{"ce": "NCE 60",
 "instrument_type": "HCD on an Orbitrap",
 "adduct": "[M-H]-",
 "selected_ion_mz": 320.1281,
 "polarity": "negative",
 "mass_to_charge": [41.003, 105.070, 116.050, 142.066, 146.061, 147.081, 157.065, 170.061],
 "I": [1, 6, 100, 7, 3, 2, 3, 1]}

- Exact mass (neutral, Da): 321.1365
- Precursor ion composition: C20H18NO3-
- Annotated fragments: 142.066 C10H8N-; 116.050 C8H6N-; 105.070 C8H9-
- Annotate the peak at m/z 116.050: C8H6N-
- Loss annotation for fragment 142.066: C10H10O3
- Assigned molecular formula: C20H19NO3
- Total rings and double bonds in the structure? 12
- List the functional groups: carboxylic acid, ketone, benzene ring, indole
- Best-matching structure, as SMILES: Cc1ccc(C(=O)CC(C(=O)O)c2c[nH]c3ccccc23)c(C)c1
- Can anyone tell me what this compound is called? Auxinole
